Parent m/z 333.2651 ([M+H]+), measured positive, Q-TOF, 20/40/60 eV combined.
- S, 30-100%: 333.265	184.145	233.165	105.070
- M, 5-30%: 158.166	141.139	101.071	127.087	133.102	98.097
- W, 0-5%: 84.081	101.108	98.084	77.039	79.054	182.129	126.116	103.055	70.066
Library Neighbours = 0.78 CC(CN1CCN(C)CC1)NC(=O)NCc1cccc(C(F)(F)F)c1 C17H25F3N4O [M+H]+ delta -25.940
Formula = C19H32N4O
Smiles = CN1CCN(CC(C)NC(=O)NCC(C)c2cccc(C)c2)CC1
